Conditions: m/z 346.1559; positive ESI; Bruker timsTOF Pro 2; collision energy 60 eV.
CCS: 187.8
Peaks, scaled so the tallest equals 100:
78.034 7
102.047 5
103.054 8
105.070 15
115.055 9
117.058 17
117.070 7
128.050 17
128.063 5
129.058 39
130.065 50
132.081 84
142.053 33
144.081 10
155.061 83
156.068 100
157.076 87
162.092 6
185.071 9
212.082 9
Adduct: [M+H]+
Formula: C21H19N3O2
Smiles: O=C(c1cncc(-c2ccccn2)c1)N1CCc2ccccc2C1CO
